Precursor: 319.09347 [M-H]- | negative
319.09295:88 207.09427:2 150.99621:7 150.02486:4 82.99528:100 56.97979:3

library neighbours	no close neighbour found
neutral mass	320.1017
candidate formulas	C13H18F2N2O3S (+0.4 ppm), C11H20F4N2S2 (+1.1 ppm), C8H22ClN4O5P (-2.8 ppm), C16H20N2OS2 (-3.0 ppm), C11H23F2O4PS (-4.8 ppm); 33 CHNOPSFCl formulas within 5 ppm
formula	C16H20N2OS2
smiles	CC(C)(C)C1CCc2nc(NC(=O)c3cccs3)sc2C1
name	N-(6-tert-butyl-4,5,6,7-tetrahydro-1,3-benzothiazol-2-yl)thiophene-2-carboxamide
instrument	Orbitrap ID-X, MSn scans merged into one pseudo-MS2
collision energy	stepped or merged NCE 20/40/45/60
